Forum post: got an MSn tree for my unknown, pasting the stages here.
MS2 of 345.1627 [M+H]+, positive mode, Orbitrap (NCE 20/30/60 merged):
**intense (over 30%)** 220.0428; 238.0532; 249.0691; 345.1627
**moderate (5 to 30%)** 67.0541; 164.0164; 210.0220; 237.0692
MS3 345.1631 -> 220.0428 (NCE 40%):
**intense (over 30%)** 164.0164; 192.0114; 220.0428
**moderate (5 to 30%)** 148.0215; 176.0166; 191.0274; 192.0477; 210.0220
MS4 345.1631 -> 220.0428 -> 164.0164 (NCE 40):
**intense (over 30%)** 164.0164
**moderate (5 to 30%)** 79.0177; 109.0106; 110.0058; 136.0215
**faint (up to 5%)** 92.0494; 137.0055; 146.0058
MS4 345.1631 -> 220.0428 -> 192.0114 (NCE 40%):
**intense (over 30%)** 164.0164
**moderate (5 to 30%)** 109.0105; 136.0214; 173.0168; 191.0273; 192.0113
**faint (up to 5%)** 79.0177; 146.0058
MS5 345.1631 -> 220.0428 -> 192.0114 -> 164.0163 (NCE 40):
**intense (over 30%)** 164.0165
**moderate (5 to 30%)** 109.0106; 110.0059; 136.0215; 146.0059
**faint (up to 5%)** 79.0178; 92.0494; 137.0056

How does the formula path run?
C19H25N2O2S+ -(C8H15N)-> C11H10NO2S+ -(C3H4O)-> C8H6NOS+
C19H25N2O2S+ -(C8H15N)-> C11H10NO2S+ -(C2H4)-> C9H6NO2S+ -(CO)-> C8H6NOS+
Anyone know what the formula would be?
C19H24N2O2S
Identify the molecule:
N-[2-(CYCLOHEX-1-EN-1-YL)ETHYL]-5-ETHYL-2-METHYL-4-OXO-4H,5H-THIENO[3,2-C]PYRIDINE-3-CARBOXAMIDE
Structure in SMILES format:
CCn1ccc2sc(C)c(C(=O)NCCC3=CCCCC3)c2c1=O
